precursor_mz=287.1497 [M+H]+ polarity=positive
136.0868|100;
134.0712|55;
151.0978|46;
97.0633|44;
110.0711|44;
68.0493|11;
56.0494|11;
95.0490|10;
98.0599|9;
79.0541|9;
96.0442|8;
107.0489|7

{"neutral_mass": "286.1430", "candidate_formulas": "C12H22ClF3N2 (+0.2 ppm), C15H18N4O2 (-1.9 ppm), C14H22O6 (+2.7 ppm), C8H18N10S (-4.3 ppm); 11 CHNOPSFCl formulas within 5 ppm", "formula": "C15H18N4O2", "rdbe": "9", "smiles": "Cc1nc2n(n1)CC(NC(=O)COc1ccccc1)CC2", "instrument": "Orbitrap ID-X", "collision_energy": "NCE 60%"}
